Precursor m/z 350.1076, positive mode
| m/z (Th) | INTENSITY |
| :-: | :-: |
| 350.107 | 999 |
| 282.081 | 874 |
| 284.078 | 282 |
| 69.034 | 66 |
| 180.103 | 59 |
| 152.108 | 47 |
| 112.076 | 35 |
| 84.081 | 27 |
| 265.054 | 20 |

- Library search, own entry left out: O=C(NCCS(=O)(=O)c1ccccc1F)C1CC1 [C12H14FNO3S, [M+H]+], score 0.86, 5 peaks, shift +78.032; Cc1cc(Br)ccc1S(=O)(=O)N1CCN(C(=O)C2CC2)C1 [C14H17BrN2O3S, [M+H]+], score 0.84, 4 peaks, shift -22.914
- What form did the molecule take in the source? [M+H]+
- Formulas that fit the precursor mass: C10H16F5N5OS (+2.2 ppm), C17H17ClFN3O2 (+2.8 ppm), C10H19N7O3S2 (+3.6 ppm), C17H19NO5S (+5.5 ppm), C10H22F2N3O4PS (-9.6 ppm); 85 CHNOPSFCl formulas within 10 ppm
- Assigned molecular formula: C17H17ClFN3O2
- Composition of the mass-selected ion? C17H18ClFN3O2+
- Which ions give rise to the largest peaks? 282.081 C13H14ClFN3O+, 112.076 C6H10NO+, 69.034 C4H5O+
- Identify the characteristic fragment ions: 84.081 = tetrahydropyridinium (piperidine type)
- Can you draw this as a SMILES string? O=C(C1CC1)N1CCCC(c2nc(-c3cccc(Cl)c3F)no2)C1
- Instrument: Bruker timsTOF Pro 2
- Collision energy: 20 eV
- CCS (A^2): 174.3
